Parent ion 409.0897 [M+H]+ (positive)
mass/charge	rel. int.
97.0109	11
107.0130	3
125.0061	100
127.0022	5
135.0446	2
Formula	C18H20N2O5S2
Fragments	125.0061 C6H5OS+, 97.0109 C5H5S+
Smiles	Cc1ccsc1C(=O)N1CCN(S(=O)(=O)c2ccc3c(c2)OCCO3)CC1
Instrument	Bruker timsTOF Pro 2
Collision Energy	60 eV
Ccs	193.2
